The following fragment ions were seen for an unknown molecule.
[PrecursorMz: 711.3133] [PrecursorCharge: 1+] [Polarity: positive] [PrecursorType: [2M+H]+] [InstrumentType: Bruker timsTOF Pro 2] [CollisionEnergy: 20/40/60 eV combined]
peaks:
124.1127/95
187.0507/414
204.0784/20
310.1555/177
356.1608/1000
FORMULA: C19H21N3O4
SMILES: Cc1nc(-c2cccc(C(=O)N3C(C(=O)O)CC4CCCCC43)c2)no1
